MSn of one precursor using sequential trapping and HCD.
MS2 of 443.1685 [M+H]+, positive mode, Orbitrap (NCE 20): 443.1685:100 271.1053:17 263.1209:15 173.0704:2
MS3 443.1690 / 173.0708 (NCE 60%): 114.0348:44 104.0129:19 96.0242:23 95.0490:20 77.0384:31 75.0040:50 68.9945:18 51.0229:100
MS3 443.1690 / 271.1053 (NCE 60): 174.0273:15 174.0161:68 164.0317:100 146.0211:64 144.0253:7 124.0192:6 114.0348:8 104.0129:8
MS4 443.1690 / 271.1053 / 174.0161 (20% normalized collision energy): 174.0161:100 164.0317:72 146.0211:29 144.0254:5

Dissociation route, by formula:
C23H22F3N4O2+, minus C13H13F3N2O gives C10H9N2O+
C23H22F3N4O2+, minus C10H8N2O gives C13H14F3N2O+, minus C6H11N gives C7H3F3NO+
Question: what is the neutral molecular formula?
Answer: C23H21F3N4O2
Question: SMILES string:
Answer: C(C1CCN(C(=O)c2ccc(C(F)(F)F)nc2)CC1)n1nc(-c2ccccc2)ccc1=O
